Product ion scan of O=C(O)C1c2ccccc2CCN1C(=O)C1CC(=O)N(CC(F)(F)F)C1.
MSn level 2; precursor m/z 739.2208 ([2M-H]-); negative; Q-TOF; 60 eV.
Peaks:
> 172.0218:0.06 (C7H4F2NO2-)
> 214.0871:0.37 (C13H12NO2-)
> 226.0879:0.19 (C14H12NO2-)
> 237.1033:0.03 (C15H13N2O-)
> 325.1172:1.00 (C16H16F3N2O2-)
CCS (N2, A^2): 252.2
